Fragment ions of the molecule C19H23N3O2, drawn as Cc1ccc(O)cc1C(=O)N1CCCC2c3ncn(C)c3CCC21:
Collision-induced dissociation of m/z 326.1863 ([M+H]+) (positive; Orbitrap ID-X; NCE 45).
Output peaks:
mass         Height       Ion
======================================
107.049      8            C7H7O+
125.060      4
135.044      100          C8H7O2+
175.123      8            C11H15N2+
192.150      4            C11H18N3+
326.187      2            C19H24N3O2+
